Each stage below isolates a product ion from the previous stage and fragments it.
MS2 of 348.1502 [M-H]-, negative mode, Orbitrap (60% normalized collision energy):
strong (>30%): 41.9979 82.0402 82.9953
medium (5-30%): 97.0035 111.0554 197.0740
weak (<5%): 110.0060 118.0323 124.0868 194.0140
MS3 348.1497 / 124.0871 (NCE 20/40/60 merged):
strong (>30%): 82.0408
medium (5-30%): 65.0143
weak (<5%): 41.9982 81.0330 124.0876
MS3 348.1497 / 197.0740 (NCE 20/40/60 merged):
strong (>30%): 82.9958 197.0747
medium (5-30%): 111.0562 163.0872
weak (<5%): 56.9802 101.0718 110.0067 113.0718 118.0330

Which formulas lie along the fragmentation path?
C16H22N5O2S-, minus C10H12N2O2S gives C6H10N3-
Formula: C16H23N5O2S
Tentative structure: CCCn1nccc1NC(=O)NC(CC)C(=O)NCc1cccs1
